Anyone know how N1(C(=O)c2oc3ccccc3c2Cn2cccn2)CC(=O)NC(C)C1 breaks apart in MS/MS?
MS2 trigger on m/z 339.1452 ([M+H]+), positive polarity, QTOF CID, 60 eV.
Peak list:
strong (over 30%): [103.0551 159.0450]
medium (5 to 30%): [77.0388 83.0606 115.0552 131.0500]
weak (up to 5%): [91.0547 102.0468 145.0660 170.0606 186.0923]
CCS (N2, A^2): 181.4
